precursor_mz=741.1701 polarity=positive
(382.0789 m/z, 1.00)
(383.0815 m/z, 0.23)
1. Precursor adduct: [2M+Na]+
2. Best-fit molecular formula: C15H13F4N3O3
3. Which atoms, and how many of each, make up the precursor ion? C30H26F8N6NaO6+
4. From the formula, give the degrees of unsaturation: 9
5. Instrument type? Bruker timsTOF Pro 2
6. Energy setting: 20/40/60 eV combined
7. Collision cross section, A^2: 242.9
